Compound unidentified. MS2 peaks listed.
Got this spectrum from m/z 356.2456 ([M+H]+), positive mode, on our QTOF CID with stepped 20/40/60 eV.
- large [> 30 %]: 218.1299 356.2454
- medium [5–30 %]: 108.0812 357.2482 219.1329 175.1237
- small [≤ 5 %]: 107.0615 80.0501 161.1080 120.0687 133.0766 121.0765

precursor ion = C20H30N5O+
formula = C20H29N5O
groups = aniline nitrogen, urea, pyridine, piperidine
name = 3-[(1-ethyl-1H-pyrrol-3-yl)methyl]-3-methyl-1-{[1-(pyridin-4-yl)piperidin-4-yl]methyl}urea
smiles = CCn1ccc(CN(C)C(=O)NCC2CCN(c3ccncc3)CC2)c1
